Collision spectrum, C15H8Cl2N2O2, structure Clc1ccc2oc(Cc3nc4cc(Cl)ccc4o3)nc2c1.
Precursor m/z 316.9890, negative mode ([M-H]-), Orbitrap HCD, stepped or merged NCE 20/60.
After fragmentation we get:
tall: 151.9899 191.0007 316.9874
medium: 116.0133
short: 155.0247 281.0113
